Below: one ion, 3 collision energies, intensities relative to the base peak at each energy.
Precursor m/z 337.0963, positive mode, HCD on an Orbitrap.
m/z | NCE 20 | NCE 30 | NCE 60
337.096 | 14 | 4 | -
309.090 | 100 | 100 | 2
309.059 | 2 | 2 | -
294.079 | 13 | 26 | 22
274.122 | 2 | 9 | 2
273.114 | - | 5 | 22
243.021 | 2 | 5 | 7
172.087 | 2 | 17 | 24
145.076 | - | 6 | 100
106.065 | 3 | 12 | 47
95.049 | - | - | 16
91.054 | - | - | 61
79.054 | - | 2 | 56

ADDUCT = [M+H]+
FRAGMENTS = 145.076 C9H9N2+, 91.054 C7H7+, 79.054 C6H7+
FORMULA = C17H13ClN6
SMILES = Cc1ccc(-n2nnnc2-c2cnn(-c3ccc(Cl)cc3)c2)cc1
NAME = 5-[1-(4-chlorophenyl)-1H-pyrazol-4-yl]-1-(4-methylphenyl)-1H-tetraazole
